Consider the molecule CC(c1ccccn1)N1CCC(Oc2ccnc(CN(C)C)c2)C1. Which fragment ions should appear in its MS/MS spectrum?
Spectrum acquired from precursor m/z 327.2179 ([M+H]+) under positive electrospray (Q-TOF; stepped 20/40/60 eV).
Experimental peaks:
moz <- c(70.065, 78.034, 96.081, 106.066, 153.102, 175.124)
abundance <- c(5, 5, 50, 35, 3, 100)
annotation <- c("C4H8N+", "C5H4N+", "C6H10N+", "C7H8N+", "C8H13N2O+", "C11H15N2+")
